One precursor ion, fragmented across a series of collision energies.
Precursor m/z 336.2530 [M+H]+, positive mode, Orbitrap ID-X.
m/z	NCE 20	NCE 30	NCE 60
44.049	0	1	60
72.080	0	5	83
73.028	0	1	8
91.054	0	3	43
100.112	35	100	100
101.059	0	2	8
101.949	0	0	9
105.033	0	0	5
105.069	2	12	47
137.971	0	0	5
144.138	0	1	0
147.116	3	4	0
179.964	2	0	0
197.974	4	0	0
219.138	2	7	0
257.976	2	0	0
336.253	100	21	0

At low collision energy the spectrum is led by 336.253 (C20H34NO3+); at high energy, 100.112 (C6H14N+) takes over.
1. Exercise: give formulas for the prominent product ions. 100.112 C6H14N+, 72.080 C4H10N+, 44.049 C2H6N+
2. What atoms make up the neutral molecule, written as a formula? C20H33NO3
3. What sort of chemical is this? Benzene and substituted derivatives / Phenylpropanes
4. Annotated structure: CCN(CC)CCOCCOC(=O)C(CC)(CC)c1ccccc1
5. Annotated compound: Oxeladin
